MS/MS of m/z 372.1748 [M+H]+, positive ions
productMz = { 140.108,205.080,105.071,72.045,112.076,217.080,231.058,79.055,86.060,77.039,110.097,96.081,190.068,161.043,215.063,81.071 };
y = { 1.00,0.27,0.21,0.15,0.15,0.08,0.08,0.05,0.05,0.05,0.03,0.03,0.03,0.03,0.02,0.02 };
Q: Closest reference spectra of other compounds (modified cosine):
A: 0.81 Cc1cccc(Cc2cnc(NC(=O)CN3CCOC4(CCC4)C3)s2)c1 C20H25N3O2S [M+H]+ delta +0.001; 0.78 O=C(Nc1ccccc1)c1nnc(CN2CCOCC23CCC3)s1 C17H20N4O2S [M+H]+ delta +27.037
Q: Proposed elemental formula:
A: C20H25N3O2S
Q: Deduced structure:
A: Cc1cccc(Cc2cnc(NC(=O)CN3CCOCC34CCC4)s2)c1
Q: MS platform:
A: Bruker timsTOF Pro 2
Q: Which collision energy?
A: 60 eV
Q: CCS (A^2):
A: 198.1
